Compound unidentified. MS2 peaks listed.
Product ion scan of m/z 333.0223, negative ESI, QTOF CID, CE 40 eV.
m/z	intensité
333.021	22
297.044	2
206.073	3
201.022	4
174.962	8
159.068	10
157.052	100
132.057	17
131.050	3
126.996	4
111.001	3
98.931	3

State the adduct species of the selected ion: [M-H]-. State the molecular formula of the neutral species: C14H11ClN4O2S. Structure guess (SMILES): O=S(=O)(Nc1cnccc1-n1cccn1)c1ccccc1Cl. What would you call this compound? 2-chloro-N-[4-(1H-pyrazol-1-yl)pyridin-3-yl]benzene-1-sulfonamide.
